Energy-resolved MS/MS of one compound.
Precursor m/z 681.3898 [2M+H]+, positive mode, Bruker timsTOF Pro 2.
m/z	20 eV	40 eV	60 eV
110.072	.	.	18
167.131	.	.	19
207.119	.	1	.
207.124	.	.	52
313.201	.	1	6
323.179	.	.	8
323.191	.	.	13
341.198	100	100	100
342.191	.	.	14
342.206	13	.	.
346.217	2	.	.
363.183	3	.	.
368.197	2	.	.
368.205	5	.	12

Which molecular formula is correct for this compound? C19H24N4O2
Compound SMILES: Cn1cnnc1C1CCN(C(=O)COc2ccc3c(c2)CCC3)CC1
